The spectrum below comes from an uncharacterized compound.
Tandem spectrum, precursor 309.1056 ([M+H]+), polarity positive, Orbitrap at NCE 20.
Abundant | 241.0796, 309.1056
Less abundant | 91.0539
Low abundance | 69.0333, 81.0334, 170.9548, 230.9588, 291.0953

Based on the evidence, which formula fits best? C18H16N2OS. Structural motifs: amide, benzene ring, thiazole. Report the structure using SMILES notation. O=C(Nc1ncc(Cc2cccc3ccccc23)s1)C1CC1.
